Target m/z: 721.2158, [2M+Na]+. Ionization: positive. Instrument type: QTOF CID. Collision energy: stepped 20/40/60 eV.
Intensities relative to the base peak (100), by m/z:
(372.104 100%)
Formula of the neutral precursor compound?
C18H20FNO3S
Fragment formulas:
372.104 C18H20FNNaO3S+
